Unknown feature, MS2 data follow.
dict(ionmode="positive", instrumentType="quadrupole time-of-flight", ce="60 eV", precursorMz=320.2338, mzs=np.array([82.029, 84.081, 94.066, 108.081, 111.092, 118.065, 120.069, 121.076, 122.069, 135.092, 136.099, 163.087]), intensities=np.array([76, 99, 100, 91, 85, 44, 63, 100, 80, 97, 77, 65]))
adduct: [M+H]+
neutral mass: 319.2260
formula: C18H29N3O2
rdbe: 6
groups: amide, methoxy, pyrrolidine, pyrimidine
smiles: CCCC1(COC)CCCN1C(=O)c1cnc(C(C)(C)C)nc1
